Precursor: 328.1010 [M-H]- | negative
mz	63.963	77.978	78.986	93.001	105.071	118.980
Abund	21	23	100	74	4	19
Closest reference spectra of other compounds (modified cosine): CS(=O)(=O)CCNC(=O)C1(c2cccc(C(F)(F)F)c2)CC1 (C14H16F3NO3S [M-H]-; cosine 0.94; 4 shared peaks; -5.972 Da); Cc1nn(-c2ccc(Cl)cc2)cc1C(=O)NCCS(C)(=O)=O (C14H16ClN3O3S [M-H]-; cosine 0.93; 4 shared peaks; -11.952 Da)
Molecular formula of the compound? C18H19NO3S
Formula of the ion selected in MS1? C18H18NO3S-
Assigned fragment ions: 118.980 C3H3O3S-, 93.001 C2H5O2S-, 78.986 CH3O2S-, 77.978 CH2O2S-, 63.963 O2S-
Give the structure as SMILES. CS(=O)(=O)CC(=O)N1Cc2ccccc2CC1c1ccccc1
Instrument: Bruker timsTOF Pro 2
Which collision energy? 40 eV
Collision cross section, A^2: 181.1
